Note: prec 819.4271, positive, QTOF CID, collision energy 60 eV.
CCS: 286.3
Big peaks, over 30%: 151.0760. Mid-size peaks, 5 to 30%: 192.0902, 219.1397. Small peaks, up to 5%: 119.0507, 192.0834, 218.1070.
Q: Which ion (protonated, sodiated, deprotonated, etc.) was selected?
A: [2M+H]+
Q: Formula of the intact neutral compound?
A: C22H27N5O3
Q: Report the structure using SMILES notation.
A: C1CCCC1Oc1ccc(C(C)NC(=O)c2nc3nc(C)cc(C)n3n2)cc1OC
